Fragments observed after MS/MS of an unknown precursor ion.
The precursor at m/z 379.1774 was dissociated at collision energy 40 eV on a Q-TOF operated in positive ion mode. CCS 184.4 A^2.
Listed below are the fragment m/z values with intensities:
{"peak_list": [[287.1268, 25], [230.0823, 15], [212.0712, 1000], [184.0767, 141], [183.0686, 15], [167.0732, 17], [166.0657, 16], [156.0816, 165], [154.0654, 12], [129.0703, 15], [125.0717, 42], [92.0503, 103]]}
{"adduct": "[M+H]+", "neutral_mass": "378.1692", "precursor_ion": "C21H23N4O3+", "fragments": "212.0712 C13H10NO2+, 184.0767 C12H10NO+, 156.0816 C11H10N+, 125.0717 C6H9N2O+, 92.0503 C6H6N+", "formula": "C21H22N4O3", "rdbe": "13", "groups": "amide, benzene ring, pyridine, morpholine, pyrazole", "smiles": "O=C(c1cccc(OCc2cccnc2)c1)N1CCOC(Cn2cccn2)C1"}
